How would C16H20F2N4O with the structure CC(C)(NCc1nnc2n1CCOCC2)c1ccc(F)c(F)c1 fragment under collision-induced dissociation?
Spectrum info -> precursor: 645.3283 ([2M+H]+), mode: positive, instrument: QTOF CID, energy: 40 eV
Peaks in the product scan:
INTENSE [above 30% of base peak]: 169.1088 323.1681. MODERATE [5-30%]: 140.0815. FAINT [below 5%]: 155.0666.
Ion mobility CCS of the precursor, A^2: 235.7
